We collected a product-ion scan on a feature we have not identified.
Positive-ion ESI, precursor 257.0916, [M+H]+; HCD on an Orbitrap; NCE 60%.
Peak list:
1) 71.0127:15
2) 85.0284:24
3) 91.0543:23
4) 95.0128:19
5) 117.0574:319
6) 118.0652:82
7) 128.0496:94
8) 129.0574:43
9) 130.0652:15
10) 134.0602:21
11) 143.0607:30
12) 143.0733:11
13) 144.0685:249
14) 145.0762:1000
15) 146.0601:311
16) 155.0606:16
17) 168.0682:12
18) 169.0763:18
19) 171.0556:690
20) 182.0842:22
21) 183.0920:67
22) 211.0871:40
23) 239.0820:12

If [M+H]+ is correct, the neutral compound is 257.0916 - 1.0073 = 256.0843 Da.
With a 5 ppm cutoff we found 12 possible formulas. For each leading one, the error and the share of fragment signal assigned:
C9H13ClN6O +1.5 ppm, 88%
C14H12N2O3 -1.8 ppm, 100%
C8H13N6O2P +2.2 ppm, 98%
C7H9FN8O2 +4.2 ppm, 98%
Result: C14H12N2O3 (-1.8 ppm, RDBE 10). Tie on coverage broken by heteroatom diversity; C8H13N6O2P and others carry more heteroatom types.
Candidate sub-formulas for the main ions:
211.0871 C13H11N2O+, loss of formic acid (or H2O + CO) (CH2O2)
183.0920 C12H11N2+, loss of C2H2O3
171.0556 C10H7N2O+, loss of C4H6O2
145.0762 C9H9N2+, loss of C5H4O3
144.0685 C9H8N2+, loss of C5H5O3
129.0574 C9H7N+, loss of C5H6NO3
128.0496 C9H6N+, loss of C5H7NO3
Spectrum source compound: O=C(O)C1CC1C(=O)Nc1ccc2ncccc2c1, C14H12N2O3.
